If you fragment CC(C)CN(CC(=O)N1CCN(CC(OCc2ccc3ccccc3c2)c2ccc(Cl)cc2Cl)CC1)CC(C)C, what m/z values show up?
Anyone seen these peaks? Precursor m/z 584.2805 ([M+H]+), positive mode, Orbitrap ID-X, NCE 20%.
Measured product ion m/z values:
**5-30%** 141.0694; 584.2809
**30-100%** 142.1586
